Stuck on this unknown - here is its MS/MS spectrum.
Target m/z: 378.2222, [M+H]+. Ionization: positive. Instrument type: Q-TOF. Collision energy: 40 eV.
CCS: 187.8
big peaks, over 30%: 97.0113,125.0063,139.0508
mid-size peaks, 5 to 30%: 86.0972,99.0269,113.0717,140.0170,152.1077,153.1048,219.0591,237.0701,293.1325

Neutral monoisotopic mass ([M+H]+): 378.2222 - 1.0073 = 377.2149 Da
My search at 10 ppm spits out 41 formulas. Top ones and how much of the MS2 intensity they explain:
C17H32FN3O3S +0.2 ppm, 85%
C20H31N3O2S +3.2 ppm, 98%
C15H32ClN7S +5.5 ppm, 89%
Evidence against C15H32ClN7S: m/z 113.0717 is matched only by C5H9N2O+ from C20H31N3O2S.
Most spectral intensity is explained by C20H31N3O2S; it sits at +3.2 ppm with RDBE 7.
Fragments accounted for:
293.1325 C15H21N2O2S+, loss of piperidine (C5H11N)
152.1077 C9H14NO+, loss of C11H18N2OS
140.0170 C6H6NOS+, loss of C14H26N2O
139.0508 C6H7N2O2+, loss of C14H25NS
125.0063 C6H5OS+, loss of C14H27N3O
99.0269 C5H7S+, loss of C15H25N3O2
97.0113 C5H5S+, loss of C15H27N3O2
Substructure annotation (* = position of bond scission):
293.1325 *Cc1ccc(C(=O)NC2CCC(=O)NC2C(C)(C)C)s1
152.1077 *C1CCC(=O)NC1C(C)(C)C
140.0170 *Cc1ccc(C(=O)N*)s1
139.0508 *C(=O)NC1CCC(=O)NC1*
Output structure CC(C)(C)C1NC(=O)CCC1NC(=O)c1ccc(CN2CCCCC2)s1, formula C20H31N3O2S.
